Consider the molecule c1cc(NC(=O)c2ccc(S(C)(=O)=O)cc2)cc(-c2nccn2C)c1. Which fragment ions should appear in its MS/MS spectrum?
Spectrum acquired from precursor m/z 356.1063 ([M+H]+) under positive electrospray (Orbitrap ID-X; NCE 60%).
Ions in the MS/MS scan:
77.0385/0.03 "C6H5+",
95.0491/0.07,
105.0334/1.00 "C7H5O+",
156.0681/0.05,
157.0760/0.07 "C10H9N2+",
172.0870/0.05 "C10H10N3+",
173.0711/0.02,
173.0949/0.03,
193.0886/0.02,
198.0662/0.02 "C11H8N3O+",
200.0819/0.06 "C11H10N3O+",
248.1183/0.16 "C16H14N3+",
276.1133/0.41 "C17H14N3O+",
277.1210/0.08 "C17H15N3O+"
